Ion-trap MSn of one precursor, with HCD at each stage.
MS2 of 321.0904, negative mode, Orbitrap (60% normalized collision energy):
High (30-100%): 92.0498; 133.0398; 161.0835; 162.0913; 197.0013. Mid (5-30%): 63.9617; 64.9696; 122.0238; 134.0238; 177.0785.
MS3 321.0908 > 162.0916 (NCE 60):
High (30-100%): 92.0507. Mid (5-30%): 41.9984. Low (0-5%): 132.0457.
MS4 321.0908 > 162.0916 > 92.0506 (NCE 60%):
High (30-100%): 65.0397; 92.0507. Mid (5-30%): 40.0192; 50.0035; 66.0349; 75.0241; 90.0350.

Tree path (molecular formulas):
C15H17N2O4S- -(C5H5NO3S)-> C10H12NO- -(C4H6O)-> C6H6N-
Which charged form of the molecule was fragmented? [M-H]-
What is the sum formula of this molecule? C15H18N2O4S
Give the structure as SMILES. CCCC(=O)Nc1ccc(S(=O)(=O)NCc2ccco2)cc1
